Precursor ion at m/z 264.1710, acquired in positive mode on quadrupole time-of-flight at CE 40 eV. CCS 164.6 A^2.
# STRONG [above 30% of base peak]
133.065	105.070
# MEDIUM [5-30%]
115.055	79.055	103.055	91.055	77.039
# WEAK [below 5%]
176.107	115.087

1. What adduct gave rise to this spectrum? [M+H]+
2. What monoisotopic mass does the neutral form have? 263.1634
3. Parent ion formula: C14H22N3O2+
4. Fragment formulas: 133.065 C9H9O+; 115.055 C9H7+; 105.070 C8H9+; 103.055 C8H7+; 79.055 C6H7+
5. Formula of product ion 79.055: C6H7+
6. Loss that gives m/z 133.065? C5H13N3O
7. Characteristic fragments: 91.055 = benzyl/tropylium; 77.039 = phenyl
8. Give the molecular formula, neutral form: C14H21N3O2
9. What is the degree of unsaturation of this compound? 6
10. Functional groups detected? amide, urea, benzene ring
11. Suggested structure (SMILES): c1ccc(CC)c(C(=O)NCCNC(=O)N(C)C)c1
